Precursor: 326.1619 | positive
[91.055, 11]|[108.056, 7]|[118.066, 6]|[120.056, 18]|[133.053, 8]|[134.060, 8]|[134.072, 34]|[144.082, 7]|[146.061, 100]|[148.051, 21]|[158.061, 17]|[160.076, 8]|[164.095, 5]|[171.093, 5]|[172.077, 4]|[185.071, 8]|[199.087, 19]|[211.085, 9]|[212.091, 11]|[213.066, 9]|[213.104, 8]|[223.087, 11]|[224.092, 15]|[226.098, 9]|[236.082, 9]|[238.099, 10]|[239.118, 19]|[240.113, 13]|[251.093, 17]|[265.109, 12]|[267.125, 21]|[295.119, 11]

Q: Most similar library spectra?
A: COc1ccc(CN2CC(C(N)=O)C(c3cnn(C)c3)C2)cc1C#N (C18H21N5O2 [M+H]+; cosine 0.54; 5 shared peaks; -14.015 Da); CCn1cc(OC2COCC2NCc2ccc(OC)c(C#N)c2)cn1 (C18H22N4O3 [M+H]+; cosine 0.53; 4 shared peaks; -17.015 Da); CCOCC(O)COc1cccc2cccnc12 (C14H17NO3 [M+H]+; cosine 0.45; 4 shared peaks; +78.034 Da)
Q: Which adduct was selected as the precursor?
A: [M+H]+
Q: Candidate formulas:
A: C11H25Cl2N7 (-0.7 ppm), C17H19N5O2 (+2.3 ppm), C12H19F4N5O (+6.3 ppm), C12H17F2N9 (-8.8 ppm); 31 CHNOPSFCl formulas within 10 ppm
Q: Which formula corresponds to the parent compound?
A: C17H19N5O2
Q: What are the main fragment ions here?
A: 267.125 C15H15N4O+; 199.087 C12H11N2O+; 148.051 C7H6N3O+; 146.061 C9H8NO+; 134.072 C7H8N3+
Q: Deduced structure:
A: CNC(=O)c1cc(C)ccc1NCc1cc(-c2cnn(C)c2)no1
Q: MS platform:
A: Bruker timsTOF Pro 2
Q: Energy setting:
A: 40 eV
Q: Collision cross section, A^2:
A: 182.4
